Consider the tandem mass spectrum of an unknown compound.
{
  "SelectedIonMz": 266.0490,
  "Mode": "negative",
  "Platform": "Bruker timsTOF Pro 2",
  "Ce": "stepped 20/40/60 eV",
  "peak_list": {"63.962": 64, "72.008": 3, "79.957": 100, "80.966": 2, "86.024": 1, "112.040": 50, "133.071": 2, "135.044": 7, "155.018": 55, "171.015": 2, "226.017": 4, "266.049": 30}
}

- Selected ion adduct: [M-H]-
- Can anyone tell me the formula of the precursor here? C12H12NO4S-
- What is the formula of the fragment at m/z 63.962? O2S-
- Formula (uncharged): C12H13NO4S
- From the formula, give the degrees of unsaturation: 7
- Top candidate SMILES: C#CCN(CC(=O)O)S(=O)(=O)Cc1ccccc1
